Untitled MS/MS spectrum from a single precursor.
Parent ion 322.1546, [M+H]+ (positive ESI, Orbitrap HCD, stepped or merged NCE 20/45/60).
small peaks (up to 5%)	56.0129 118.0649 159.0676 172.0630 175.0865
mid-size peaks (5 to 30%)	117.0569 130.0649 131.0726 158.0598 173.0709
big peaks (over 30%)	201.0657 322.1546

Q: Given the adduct [M+H]+, what is the neutral mass? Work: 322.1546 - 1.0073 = 321.1473 Da.
Entry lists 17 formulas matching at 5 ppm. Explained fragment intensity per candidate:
C9H17F2N9O2 0.0 ppm, 92%
C19H19N3O2 -1.3 ppm, 100%
C16H20FN3O3 -4.8 ppm, 100%
Equal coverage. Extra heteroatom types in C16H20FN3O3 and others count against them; C19H19N3O2 stands (-1.3 ppm, RDBE 12).
Fragment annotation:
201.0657 C11H9N2O2+, loss of C8H11N
175.0865 C10H11N2O+, loss of C9H9NO
173.0709 C10H9N2O+, loss of C9H11NO
159.0676 C10H9NO+, loss of C9H11N2O
158.0598 C10H8NO+, loss of C9H12N2O
131.0726 C9H9N+, loss of C10H11N2O2
130.0649 C9H8N+, loss of C10H12N2O2
117.0569 C8H7N+, loss of C11H13N2O2
Fragment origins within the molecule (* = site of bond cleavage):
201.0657 *C(=O)NCc1ccc(-c2ccco2)nc1
173.0709 *NCc1ccc(-c2ccco2)nc1
159.0676 *Cc1ccc(-c2ccco2)nc1
158.0598 *Cc1ccc(-c2ccco2)nc1
Spectrum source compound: O=C(NCCc1ccccc1)NCc1ccc(-c2ccco2)nc1, C19H19N3O2.
